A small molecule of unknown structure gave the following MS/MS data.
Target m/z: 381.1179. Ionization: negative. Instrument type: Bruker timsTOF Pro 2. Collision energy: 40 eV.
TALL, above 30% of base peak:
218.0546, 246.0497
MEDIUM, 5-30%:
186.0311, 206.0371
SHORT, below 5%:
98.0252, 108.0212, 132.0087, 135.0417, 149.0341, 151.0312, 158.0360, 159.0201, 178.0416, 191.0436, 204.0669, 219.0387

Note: [M-H]- assumed; M = 381.1179 + 1.0073 = 382.1252 Da.
formula_candidates=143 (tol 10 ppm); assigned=C17H17F3N4O3; error=-0.3 ppm; rdbe=10
Fragments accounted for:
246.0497 C9H7F3N3O2-, loss of C8H9NO
218.0546 C8H7F3N3O-, loss of C9H9NO2
206.0371 C9H5FN3O2-, loss of C8H11F2NO
191.0436 C7H6F3N2O-, loss of C10H10N2O2
186.0311 C9H4N3O2-, loss of C8H12F3NO
158.0360 C8H4N3O-, loss of C9H12F3NO2
98.0252 C4H4NO2-, loss of C13H12F3N3O
It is 1-(2-methoxyphenyl)-5-oxo-N-[1-(2,2,2-trifluoroethyl)-1H-pyrazol-4-yl]pyrrolidine-3-carboxamide, C17H17F3N4O3; SMILES string COc1ccccc1N1CC(C(=O)Nc2cnn(CC(F)(F)F)c2)CC1=O.
